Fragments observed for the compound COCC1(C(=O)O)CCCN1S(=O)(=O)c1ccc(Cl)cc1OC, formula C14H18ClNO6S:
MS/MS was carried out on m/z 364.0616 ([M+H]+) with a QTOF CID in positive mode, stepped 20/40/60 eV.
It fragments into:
77.0387   249
82.0651   240
111.0001   520
112.0763   383
114.0917   814
204.9728   368
318.0567   999
